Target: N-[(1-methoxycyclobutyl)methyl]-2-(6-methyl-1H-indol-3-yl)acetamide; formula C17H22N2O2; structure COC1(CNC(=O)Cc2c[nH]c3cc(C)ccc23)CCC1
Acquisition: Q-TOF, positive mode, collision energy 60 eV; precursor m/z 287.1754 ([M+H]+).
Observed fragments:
144.0814	100
143.0734	29
115.0548	19
142.0655	13
91.0546	12
129.0577	8
117.0702	5
128.0502	5
CCS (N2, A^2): 169.6
